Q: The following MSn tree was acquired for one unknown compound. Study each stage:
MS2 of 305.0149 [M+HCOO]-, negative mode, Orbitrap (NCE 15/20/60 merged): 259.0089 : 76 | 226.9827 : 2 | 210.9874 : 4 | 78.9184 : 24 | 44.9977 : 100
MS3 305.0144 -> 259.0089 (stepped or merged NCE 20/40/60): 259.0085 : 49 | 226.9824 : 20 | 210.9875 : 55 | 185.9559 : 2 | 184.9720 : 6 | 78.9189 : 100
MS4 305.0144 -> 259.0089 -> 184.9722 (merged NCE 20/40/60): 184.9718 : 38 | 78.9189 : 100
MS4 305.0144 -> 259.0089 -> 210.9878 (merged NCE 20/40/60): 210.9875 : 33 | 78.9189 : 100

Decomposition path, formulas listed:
C10H14BrN2O4- -(CH2O2)-> C9H12BrN2O2- -(C3H6O2)-> C6H6BrN2-
C10H14BrN2O4- -(CH2O2)-> C9H12BrN2O2- -(CH4O2)-> C8H8BrN2-
Q: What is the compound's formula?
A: C9H13BrN2O2
Q: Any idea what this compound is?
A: 2-[(5-bromo-6-methylpyridin-2-yl)amino]propane-1,3-diol
Q: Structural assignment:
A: Cc1nc(NC(CO)CO)ccc1Br
